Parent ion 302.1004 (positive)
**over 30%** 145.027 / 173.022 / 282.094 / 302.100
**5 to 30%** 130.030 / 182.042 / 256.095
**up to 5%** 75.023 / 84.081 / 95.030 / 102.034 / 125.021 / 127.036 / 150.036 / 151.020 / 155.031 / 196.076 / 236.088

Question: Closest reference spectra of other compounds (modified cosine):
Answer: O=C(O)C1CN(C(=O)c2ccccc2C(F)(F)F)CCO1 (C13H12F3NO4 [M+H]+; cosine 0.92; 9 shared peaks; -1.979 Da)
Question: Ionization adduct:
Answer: [M+H]+
Question: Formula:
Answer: C14H14F3NO3
Question: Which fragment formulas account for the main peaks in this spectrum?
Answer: 282.094 C14H14F2NO3+; 256.095 C13H13F3NO+; 182.042 C9H6F2NO+; 173.022 C8H4F3O+; 145.027 C7H4F3+
Question: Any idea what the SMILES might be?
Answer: CC1(C(=O)O)CCN(C(=O)c2ccccc2C(F)(F)F)C1
Question: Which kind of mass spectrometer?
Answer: Bruker timsTOF Pro 2
Question: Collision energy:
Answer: stepped 20/40/60 eV
Question: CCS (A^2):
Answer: 157.6
